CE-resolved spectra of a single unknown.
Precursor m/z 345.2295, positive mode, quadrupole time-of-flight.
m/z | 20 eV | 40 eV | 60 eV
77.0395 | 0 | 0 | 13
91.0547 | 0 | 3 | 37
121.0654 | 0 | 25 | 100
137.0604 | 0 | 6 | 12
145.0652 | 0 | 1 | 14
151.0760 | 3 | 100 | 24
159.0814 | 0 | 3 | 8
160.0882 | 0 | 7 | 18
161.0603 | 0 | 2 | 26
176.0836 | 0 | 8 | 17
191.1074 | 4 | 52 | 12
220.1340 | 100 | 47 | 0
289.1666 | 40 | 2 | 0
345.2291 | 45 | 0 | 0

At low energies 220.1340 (C13H18NO2+) dominates the spectrum; 121.0654 (C8H9O+) does so at high energies.
- So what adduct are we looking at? [M+H]+
- Key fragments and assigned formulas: 289.1666 C15H21N4O2+, 220.1340 C13H18NO2+, 191.1074 C12H15O2+, 161.0603 C10H9O2+, 160.0882 C9H10N3+, 151.0760 C9H11O2+, 145.0652 C10H9O+, 137.0604 C8H9O2+
- Anyone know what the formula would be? C19H28N4O2
- Tentative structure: COc1ccc(OC)c(C2CCCN2Cc2ncnn2C(C)(C)C)c1
- What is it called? 1-tert-butyl-5-{[2-(2,5-dimethoxyphenyl)pyrrolidin-1-yl]methyl}-1H-1,2,4-triazole
